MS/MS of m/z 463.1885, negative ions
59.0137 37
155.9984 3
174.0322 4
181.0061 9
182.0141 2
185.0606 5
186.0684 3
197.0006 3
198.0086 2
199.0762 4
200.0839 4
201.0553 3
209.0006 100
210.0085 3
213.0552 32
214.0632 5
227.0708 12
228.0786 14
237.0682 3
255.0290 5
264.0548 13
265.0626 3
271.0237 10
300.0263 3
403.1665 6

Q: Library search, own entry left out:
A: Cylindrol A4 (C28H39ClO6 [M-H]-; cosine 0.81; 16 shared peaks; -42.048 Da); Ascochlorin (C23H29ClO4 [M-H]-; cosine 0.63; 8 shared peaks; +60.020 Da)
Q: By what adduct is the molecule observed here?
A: [M-H]-
Q: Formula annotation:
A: C25H33ClO6
Q: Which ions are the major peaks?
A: 403.1665 C23H28ClO4-, 264.0548 C14H13ClO3-, 228.0786 C14H12O3-, 227.0708 C14H11O3-, 214.0632 C13H10O3-, 213.0552 C13H9O3-, 181.0061 C9H6ClO2-, 59.0137 C2H3O2-
Q: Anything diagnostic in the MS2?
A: 59.0137 = acetate or sugar cross-ring ion
Q: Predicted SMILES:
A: C1(=O)CCC(C)C(C)(CC(OC(C)=O)C(C)=CCc2c(O)c(Cl)c(C)c(C=O)c2O)C1C
Q: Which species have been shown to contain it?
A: Neonectria coccinea, Nectria selenosporii
Q: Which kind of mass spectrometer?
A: Orbitrap ID-X
Q: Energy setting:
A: NCE 60%
